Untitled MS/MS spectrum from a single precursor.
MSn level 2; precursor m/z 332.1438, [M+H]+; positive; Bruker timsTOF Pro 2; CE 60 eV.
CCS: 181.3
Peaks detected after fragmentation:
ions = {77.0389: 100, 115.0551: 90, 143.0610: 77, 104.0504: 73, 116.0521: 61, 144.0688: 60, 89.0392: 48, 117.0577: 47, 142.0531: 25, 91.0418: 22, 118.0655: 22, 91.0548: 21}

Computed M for [M+H]+: 332.1438 - 1.0073 = 331.1365
Mass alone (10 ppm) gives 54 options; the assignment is C17H21N3O2S, error +3.2 ppm, RDBE 9.
Proposed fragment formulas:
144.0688 C9H8N2+, loss of C8H14NO2S
143.0610 C9H7N2+, loss of C8H15NO2S
142.0531 C9H6N2+, loss of C8H16NO2S
116.0521 C5H10NS+, loss of C12H12N2O2
91.0548 C7H7+, loss of C10H15N3O2S
89.0392 C7H5+, loss of C10H17N3O2S
77.0389 C6H5+, loss of C11H17N3O2S; phenyl
Bond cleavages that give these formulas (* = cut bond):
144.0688 *c1cnn(-c2ccccc2)c1
143.0610 *c1cnn(-c2ccccc2)c1
142.0531 *c1cnn(-c2ccccc2)c1
77.0389 *c1ccccc1
Final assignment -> N-(dicyclopropylmethyl)-N-methyl-1-phenyl-1H-pyrazole-4-sulfonamide, C17H21N3O2S, CN(C(C1CC1)C1CC1)S(=O)(=O)c1cnn(-c2ccccc2)c1
